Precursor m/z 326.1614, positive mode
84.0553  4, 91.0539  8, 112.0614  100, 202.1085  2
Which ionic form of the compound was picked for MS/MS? [M+H]+. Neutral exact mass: 325.1539. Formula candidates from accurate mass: C9H21ClFN9O (-0.1 ppm), C17H19N5O2 (+0.8 ppm), C14H28FNO2S2 (-1.3 ppm), C9H23N7O4S (+2.8 ppm), C12H19F4N5O (+4.8 ppm); 16 CHNOPSFCl formulas within 5 ppm. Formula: C17H19N5O2. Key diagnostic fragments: 91.0539 = benzyl/tropylium. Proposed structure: COc1cc(CNc2nnn(C)n2)ccc1OCc1ccccc1. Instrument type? Orbitrap ID-X. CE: NCE 20%.
